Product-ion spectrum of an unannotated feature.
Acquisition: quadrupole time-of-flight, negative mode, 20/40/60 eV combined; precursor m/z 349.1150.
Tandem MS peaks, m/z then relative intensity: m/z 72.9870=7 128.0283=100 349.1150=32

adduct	[M-H]-
precursor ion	C16H18FN4O2S-
fragments	128.0283 C4H6N3S-
formula	C16H19FN4O2S
smiles	CCc1nnc(NC(=O)NC2(c3ccc(F)cc3)CCOCC2)s1
